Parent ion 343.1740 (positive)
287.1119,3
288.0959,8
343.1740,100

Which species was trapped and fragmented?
[M+H]+
Formula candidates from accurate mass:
C16H21F3N4O (-0.1 ppm), C12H27ClN4O5 (-0.8 ppm), C15H28F2O4S (-2.7 ppm), C13H23ClN8O (-4.7 ppm), C14H26F3N2O2P (-4.9 ppm); 26 CHNOPSFCl formulas within 5 ppm
Proposed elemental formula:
C16H21F3N4O
Tentative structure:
CC(C)CNC(=O)c1cc2nc(C(C)(C)C)cc(C(F)(F)F)n2n1
Compound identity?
5-tert-butyl-N-(2-methylpropyl)-7-(trifluoromethyl)pyrazolo[1,5-a]pyrimidine-2-carboxamide
Which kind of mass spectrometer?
Orbitrap ID-X
Energy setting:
NCE 20%
